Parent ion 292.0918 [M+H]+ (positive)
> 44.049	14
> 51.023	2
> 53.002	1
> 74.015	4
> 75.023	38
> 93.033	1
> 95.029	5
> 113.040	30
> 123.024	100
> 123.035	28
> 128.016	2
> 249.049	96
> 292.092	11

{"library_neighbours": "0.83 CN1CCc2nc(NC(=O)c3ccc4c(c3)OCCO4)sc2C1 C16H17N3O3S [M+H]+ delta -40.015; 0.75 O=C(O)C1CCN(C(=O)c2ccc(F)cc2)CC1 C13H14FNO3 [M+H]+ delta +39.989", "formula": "C14H14FN3OS", "name": "3-FLUORO-N-{5-METHYL-4H,5H,6H,7H-[1,3]THIAZOLO[5,4-C]PYRIDIN-2-YL}BENZAMIDE", "smiles": "CN1CCc2nc(NC(=O)c3cccc(F)c3)sc2C1", "instrument": "Orbitrap ID-X, MSn scans merged into one pseudo-MS2", "collision_energy": "merged NCE 15/20/40/60"}
